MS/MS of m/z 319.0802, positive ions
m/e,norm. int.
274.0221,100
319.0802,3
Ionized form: [M+H]+
Formula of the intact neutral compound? C16H19BrN2
Which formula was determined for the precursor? C16H20BrN2+
Interpreted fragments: 274.0221 C14H13BrN+
So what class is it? Pheniramines
Functional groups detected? tertiary amine, benzene ring, pyridine, aryl bromide
What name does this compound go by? Brompheniramine
Putative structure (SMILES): CN(C)CCC(c1ccc(Br)cc1)c1ccccn1
MS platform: Orbitrap ID-X
Collision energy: 20% (normalized)
